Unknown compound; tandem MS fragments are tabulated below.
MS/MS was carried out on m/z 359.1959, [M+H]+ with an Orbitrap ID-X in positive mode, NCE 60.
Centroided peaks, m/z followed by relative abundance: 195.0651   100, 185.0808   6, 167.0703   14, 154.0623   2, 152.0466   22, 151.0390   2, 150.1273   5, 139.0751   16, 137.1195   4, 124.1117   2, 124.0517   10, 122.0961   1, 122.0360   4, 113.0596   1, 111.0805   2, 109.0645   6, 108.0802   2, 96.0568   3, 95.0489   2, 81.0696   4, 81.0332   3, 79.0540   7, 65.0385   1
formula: C20H26N2O4
smiles: COc1cc(C(=O)NCC(c2ccccc2)N(C)C)cc(OC)c1OC
